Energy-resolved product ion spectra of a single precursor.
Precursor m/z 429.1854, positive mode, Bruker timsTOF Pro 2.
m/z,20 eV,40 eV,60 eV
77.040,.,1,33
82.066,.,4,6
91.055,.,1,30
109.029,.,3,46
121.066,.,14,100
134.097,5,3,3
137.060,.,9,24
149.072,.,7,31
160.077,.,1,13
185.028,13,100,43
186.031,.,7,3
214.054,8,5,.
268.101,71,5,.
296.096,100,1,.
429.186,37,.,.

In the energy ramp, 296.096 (C14H18NO4S+) starts as the base peak and 121.066 (C8H9O+) ends as it.
Adduct: [M+H]+
Formula: C23H28N2O4S
Smiles: C=CCN(C(=O)C1CCN(S(=O)(=O)c2ccc(OCC)cc2)CC1)c1ccccc1
